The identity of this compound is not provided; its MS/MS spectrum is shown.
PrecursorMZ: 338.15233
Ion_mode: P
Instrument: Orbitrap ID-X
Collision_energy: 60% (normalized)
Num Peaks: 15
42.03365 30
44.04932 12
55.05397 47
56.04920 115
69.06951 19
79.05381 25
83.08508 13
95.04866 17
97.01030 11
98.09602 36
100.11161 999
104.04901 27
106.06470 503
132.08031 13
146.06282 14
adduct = [M+H]+
formula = C16H23N3O3S
rdbe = 7
smiles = CC1CCN(S(=O)(=O)NC2CCN(c3ccccc3)C2=O)CC1
